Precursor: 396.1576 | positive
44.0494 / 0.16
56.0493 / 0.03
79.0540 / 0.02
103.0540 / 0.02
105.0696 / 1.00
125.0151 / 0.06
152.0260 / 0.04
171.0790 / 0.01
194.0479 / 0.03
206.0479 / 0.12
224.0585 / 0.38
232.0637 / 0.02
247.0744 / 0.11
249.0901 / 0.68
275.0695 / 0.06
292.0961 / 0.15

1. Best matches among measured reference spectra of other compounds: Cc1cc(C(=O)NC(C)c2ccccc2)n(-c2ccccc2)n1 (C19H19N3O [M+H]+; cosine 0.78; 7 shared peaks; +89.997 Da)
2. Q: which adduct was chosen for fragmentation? [M+H]+
3. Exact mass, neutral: 395.1513
4. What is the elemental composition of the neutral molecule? C21H22ClN5O
5. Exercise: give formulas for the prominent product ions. 249.0901 C12H14ClN4+; 105.0696 C8H9+; 44.0494 C2H6N+
6. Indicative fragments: 125.0151 = chlorobenzyl
7. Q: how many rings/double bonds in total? 13
8. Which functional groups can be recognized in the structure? urea, benzene ring, aryl chloride
9. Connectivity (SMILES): CC(NC(=O)N1CCn2c(Cc3ccccc3Cl)nnc2C1)c1ccccc1
10. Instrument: Orbitrap ID-X
11. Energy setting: NCE 45%
